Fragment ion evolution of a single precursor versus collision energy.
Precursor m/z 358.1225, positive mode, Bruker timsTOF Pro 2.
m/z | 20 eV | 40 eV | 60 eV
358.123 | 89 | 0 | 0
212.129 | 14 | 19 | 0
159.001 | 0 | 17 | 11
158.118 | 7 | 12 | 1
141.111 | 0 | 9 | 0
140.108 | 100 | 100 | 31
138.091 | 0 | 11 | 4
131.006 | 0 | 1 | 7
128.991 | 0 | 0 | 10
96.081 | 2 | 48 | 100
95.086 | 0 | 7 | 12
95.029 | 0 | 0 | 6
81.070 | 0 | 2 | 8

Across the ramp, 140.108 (C8H14NO+) is the base peak at the low end and 96.081 (C6H10N+) at the high end.
Ionization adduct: [M+H]+
Exercise: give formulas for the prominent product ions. 212.129 C11H18NO3+; 159.001 C7H5ClFO+; 158.118 C8H16NO2+; 140.108 C8H14NO+; 138.091 C8H12NO+; 128.991 C6H3ClF+; 96.081 C6H10N+; 95.086 C7H11+
Neutral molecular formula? C17H21ClFNO4
Putative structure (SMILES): O=C(O)CCC1CCCN(C(=O)CCOc2ccc(F)cc2Cl)C1
Identify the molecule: 3-{1-[3-(2-chloro-4-fluorophenoxy)propanoyl]piperidin-3-yl}propanoic acid
